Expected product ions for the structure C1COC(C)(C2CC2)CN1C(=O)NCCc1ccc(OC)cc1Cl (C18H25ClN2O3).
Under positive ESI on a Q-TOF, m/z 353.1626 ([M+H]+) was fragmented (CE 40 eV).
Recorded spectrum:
79.0550 9
81.0709 12
82.0657 13
94.0659 5
96.0813 12
97.0893 13
98.0969 13
103.0551 6
109.0887 4
122.0973 4
124.1128 10
133.0657 7
134.0733 10
142.1231 100
154.0187 6
169.0419 57
Collision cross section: 181.1
